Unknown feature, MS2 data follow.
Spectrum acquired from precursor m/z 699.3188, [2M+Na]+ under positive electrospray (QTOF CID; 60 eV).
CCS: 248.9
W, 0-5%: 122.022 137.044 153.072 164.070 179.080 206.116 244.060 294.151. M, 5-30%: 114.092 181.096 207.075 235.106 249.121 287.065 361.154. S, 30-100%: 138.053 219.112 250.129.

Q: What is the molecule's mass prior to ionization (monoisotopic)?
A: 338.1642
Q: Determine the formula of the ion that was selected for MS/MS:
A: C34H46F2N4NaO8+
Q: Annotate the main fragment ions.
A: 249.121 C11H18N2NaO3+, 206.116 C10H17NNaO2+, 181.096 C9H13N2O2+, 179.080 C7H12N2NaO2+, 164.070 C9H10NO2+, 138.053 C5H9NNaO2+, 122.022 C4H5NNaO2+, 114.092 C6H12NO+
Q: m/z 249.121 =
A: C11H18N2NaO3+
Q: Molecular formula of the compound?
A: C17H23FN2O4
Q: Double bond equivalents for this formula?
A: 7
Q: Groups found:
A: amide; methoxy; benzene ring; pyrrolidine; aryl fluoride
Q: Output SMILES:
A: COCC1(C(N)=O)CCCN1C(=O)C(C)(C)Oc1ccc(F)cc1
Q: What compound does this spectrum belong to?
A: 1-[2-(4-fluorophenoxy)-2-methylpropanoyl]-2-(methoxymethyl)pyrrolidine-2-carboxamide
